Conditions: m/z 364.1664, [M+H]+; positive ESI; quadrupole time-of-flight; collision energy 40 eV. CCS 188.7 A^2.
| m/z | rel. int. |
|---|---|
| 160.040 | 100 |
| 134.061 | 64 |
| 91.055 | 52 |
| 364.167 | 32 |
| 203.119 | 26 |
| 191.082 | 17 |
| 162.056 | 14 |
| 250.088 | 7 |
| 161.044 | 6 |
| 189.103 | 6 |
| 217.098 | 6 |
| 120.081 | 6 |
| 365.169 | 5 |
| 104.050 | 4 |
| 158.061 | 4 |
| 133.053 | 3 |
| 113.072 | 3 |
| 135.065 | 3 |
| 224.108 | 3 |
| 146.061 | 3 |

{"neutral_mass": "363.1583", "precursor_ion": "C21H22N3O3+", "fragments": "203.119 C12H15N2O+, 191.082 C10H11N2O2+, 160.040 C9H6NO2+, 134.061 C8H8NO+, 91.055 C7H7+", "diagnostic_ions": "91.055 = benzyl/tropylium", "formula": "C21H21N3O3", "rdbe": "13", "groups": "amide, lactam, benzene ring, pyridine, furan", "smiles": "Cc1ccc2oc(C(=O)N(C)C3CCN(Cc4ccccc4)C3=O)cc2n1"}
